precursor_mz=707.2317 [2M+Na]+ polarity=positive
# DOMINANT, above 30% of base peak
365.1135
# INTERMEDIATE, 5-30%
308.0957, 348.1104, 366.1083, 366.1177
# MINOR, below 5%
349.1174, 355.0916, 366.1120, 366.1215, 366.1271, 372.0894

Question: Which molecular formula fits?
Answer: C18H18N2O5
Question: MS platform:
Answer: Bruker timsTOF Pro 2
Question: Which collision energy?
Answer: stepped 20/40 eV
Question: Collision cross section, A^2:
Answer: 254.9
